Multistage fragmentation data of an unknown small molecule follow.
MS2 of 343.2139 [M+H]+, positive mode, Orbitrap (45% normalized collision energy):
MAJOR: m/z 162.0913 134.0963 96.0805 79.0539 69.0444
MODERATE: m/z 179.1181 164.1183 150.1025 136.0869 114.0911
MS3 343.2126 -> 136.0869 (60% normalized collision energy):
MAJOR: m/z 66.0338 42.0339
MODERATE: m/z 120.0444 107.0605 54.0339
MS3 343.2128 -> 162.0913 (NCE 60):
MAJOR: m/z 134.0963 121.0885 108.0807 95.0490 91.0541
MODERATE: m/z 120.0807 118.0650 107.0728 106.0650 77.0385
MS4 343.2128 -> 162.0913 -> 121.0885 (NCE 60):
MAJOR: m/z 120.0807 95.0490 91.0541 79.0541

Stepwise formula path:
C19H27N4O2+ -(C12H17NO2)-> C7H10N3+
C19H27N4O2+ -(C9H15N3O)-> C10H12NO+ -(C2HO)-> C8H11N+
FORMULA: C19H26N4O2
SMILES: Cc1cc(CCC(=O)NC2CC(Cn3cccn3)CC2O)cc(C)n1
